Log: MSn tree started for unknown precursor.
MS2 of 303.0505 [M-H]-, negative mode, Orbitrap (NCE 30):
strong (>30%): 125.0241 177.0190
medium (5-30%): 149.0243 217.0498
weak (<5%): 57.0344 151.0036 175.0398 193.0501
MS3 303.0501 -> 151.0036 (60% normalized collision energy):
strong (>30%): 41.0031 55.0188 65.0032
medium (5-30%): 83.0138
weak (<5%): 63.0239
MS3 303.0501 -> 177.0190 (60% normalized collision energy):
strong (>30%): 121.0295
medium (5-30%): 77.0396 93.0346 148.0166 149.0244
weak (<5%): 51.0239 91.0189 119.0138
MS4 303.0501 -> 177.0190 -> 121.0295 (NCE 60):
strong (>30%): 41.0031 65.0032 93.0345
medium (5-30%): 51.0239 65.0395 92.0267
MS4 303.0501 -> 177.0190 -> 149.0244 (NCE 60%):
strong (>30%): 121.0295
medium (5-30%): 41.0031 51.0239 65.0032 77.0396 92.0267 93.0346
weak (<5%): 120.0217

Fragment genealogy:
C15H11O7- -(C8H8O3)-> C7H3O4-
C15H11O7- -(C6H6O3)-> C9H5O4- -(C2O2)-> C7H5O2-
C15H11O7- -(C6H6O3)-> C9H5O4- -(CO)-> C8H5O3-
FORMULA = C15H12O7
CLASS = Flavans
SMILES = O=C1c2c(O)cc(O)cc2OC(c2c(O)cccc2O)C1O
MAIN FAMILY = Lamiaceae
